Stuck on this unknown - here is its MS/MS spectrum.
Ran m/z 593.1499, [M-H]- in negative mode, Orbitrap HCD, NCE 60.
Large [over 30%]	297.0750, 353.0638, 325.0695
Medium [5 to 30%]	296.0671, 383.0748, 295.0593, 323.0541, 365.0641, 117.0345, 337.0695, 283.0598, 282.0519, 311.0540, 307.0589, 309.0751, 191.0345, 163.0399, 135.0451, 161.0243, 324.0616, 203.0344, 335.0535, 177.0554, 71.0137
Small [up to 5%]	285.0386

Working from [M-H]-: M = 593.1499 + 1.0073 = 594.1572 Da.
The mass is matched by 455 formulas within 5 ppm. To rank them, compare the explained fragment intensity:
C24H22N10O9 +0.1 ppm, 100%
C28H31FO11S +0.1 ppm, 100%
C32H26N4O6S -0.2 ppm, 100%
C27H30O15 -2.2 ppm, 100%
Parsimony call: C27H30O15 (-2.2 ppm, RDBE 13) beats C24H22N10O9, which covers the fragments equally but needs more heteroatom kinds.
Identify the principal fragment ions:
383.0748 C20H15O8-, loss of C7H14O7
353.0638 C19H13O7-, loss of C8H16O8
325.0695 C18H13O6-, loss of C9H16O9
297.0750 C17H13O5-, loss of C10H16O10
296.0671 C17H12O5-, loss of C10H17O10
How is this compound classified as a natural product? Shikimates and Phenylpropanoids / Flavonoids / Flavones
Detected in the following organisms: Passiflora incarnata, Citrus reticulata, Citrus deliciosa and 82 more
Result: Vicenin 2 | C27H30O15 | O=c1cc(-c2ccc(O)cc2)oc2c(C3OC(CO)C(O)C(O)C3O)c(O)c(C3OC(CO)C(O)C(O)C3O)c(O)c12
